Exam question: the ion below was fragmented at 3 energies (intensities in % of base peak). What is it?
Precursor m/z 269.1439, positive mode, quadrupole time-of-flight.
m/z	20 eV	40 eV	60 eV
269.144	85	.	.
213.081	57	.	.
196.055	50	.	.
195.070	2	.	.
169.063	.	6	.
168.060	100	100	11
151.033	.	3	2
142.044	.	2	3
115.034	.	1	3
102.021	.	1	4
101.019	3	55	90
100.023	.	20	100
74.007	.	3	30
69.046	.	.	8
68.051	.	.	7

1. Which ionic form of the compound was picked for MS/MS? [M+H]+
2. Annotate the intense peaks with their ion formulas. 213.081 C8H13N4OS+, 196.055 C8H10N3OS+, 168.060 C7H10N3S+
3. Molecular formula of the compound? C12H20N4OS
4. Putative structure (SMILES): CC(Nc1nc(C2CC2)ns1)C(=O)NC(C)(C)C
5. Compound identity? N-tert-butyl-2-[(3-cyclopropyl-1,2,4-thiadiazol-5-yl)amino]propanamide
